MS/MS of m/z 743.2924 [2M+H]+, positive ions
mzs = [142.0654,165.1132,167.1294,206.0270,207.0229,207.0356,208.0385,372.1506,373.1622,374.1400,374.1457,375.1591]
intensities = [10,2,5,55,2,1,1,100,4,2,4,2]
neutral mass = 371.1416
formula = C18H21N5O2S
fragments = 206.0270 C10H8NO2S+; 167.1294 C8H15N4+; 142.0654 C10H8N+
smiles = CCc1nc2n(n1)CCCC2NS(=O)(=O)Cc1cccc2cccnc12
instrument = Bruker timsTOF Pro 2
collision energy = 40 eV
